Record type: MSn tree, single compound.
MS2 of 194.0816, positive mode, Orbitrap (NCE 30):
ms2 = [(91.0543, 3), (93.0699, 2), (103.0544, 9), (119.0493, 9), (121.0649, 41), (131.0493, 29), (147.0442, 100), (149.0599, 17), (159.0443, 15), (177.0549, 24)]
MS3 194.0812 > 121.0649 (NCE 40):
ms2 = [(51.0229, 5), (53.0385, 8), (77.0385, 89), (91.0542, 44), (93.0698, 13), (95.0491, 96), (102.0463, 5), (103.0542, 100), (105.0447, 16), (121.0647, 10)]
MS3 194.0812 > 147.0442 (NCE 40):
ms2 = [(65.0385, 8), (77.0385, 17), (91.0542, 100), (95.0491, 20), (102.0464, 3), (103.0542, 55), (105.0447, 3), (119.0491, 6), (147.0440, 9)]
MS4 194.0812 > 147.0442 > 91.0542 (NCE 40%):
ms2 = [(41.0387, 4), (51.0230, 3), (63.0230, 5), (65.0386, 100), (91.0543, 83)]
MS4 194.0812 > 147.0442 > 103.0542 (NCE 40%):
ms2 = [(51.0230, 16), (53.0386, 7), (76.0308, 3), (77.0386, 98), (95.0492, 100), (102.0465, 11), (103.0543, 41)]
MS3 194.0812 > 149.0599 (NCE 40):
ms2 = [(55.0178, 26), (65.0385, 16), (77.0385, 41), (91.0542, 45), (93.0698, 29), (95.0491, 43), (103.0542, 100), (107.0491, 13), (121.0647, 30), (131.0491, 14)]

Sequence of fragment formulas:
C10H12NO3+ -(C2H3NO2)-> C8H9O+
C10H12NO3+ -(CH5NO)-> C9H7O2+ -(C2O2)-> C7H7+
C10H12NO3+ -(CH5NO)-> C9H7O2+ -(CO2)-> C8H7+
C10H12NO3+ -(CH3NO)-> C9H9O2+
ADDUCT: [M+H]+
FORMULA: C10H11NO3
CLASS: Organic acids and derivatives / Carboxylic acids and derivatives
SMILES: NC1(C(=O)O)CCOc2ccccc21
